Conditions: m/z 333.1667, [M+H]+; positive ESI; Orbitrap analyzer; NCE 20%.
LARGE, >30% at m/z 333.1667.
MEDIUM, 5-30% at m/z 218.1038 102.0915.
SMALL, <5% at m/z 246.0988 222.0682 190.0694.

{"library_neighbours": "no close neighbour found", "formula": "C15H20N6O3", "smiles": "Cn1cnc2c(N3CCOC(C(=O)N4CCOCC4)C3)ncnc21"}
